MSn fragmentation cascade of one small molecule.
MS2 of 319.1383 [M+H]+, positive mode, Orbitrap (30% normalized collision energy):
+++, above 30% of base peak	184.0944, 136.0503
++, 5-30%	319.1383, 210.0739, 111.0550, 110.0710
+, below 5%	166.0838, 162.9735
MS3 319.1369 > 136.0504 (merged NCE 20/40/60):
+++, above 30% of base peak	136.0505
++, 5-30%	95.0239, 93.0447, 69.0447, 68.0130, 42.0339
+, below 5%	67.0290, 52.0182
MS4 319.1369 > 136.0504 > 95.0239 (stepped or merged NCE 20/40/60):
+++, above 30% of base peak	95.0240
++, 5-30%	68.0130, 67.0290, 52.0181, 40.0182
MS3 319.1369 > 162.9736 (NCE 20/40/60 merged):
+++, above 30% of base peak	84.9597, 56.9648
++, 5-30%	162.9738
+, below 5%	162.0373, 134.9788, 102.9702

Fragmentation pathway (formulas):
C13H18F3N4O2+ -(C7H12F3NO)-> C6H6N3O+ -(C2H3N)-> C4H3N2O+
FORMULA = C13H17F3N4O2
SMILES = Cc1nccc(NC(=O)N2CCCC(O)(C(F)(F)F)CC2)n1
NAME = 4-hydroxy-N-(2-methylpyrimidin-4-yl)-4-(trifluoromethyl)azepane-1-carboxamide
